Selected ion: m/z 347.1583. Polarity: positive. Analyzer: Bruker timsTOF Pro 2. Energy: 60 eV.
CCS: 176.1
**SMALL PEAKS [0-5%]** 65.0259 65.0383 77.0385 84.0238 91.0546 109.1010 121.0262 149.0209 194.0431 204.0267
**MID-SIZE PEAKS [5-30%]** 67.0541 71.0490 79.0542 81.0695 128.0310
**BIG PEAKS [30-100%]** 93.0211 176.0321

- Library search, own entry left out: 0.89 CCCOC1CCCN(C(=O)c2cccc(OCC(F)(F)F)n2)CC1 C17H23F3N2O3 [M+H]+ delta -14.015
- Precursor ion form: [M+H]+
- Possible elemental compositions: C16H21F3N2O3 (+1.7 ppm), C14H18N8O3 (+2.4 ppm), C14H21ClF2N6 (+7.5 ppm), C19H26N2S2 (-7.9 ppm); 65 CHNOPSFCl formulas within 10 ppm
- So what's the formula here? C16H21F3N2O3
- MS2 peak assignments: 176.0321 C7H5F3NO+, 93.0211 C5H3NO+, 81.0695 C6H9+, 71.0490 C4H7O+, 67.0541 C5H7+
- Which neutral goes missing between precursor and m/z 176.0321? C9H17NO2
- Groups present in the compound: amide; pyridine; trifluoromethyl
- Structure, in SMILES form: c1ccc(OCC(F)(F)F)nc1C(=O)NC(C)CCC1CCCO1
